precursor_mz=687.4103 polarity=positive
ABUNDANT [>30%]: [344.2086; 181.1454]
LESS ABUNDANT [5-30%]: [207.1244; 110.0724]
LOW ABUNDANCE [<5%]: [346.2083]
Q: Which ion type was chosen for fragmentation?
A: [2M+H]+
Q: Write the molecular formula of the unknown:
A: C18H25N5O2
Q: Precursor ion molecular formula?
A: C36H51N10O4+
Q: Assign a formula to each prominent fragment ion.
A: 344.2086 C18H26N5O2+; 207.1244 C10H15N4O+; 181.1454 C9H17N4+; 110.0724 C5H8N3+
Q: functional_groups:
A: urea; benzene ring
Q: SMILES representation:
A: CC(C)C(NC(=O)NCCOc1ccccc1)c1nnc2n1CCC2
Q: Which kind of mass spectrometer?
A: Bruker timsTOF Pro 2
Q: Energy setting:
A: 40 eV
Q: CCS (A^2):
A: 253.3
